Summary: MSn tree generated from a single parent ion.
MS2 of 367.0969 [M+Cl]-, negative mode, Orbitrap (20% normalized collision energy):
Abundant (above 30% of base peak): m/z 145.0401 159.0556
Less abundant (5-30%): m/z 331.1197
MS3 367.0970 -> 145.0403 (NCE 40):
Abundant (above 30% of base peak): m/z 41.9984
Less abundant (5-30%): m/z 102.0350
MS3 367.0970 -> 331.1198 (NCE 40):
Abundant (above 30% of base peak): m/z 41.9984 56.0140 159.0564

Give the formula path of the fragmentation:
C19H16ClN4O2- -(C11H11ClN2O)-> C8H5N2O-
C19H16ClN4O2- -(ClH)-> C19H15N4O2-
Question: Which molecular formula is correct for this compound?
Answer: C19H16N4O2
Question: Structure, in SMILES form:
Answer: CC(Cc1nc(-c2ccccc2)no1)NC(=O)c1cccc(C#N)c1
